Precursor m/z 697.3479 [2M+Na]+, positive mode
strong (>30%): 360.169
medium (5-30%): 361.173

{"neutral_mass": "337.1790", "formula": "C20H23N3O2", "instrument": "Bruker timsTOF Pro 2", "collision_energy": "stepped 20/40/60 eV", "ccs": "269.4"}
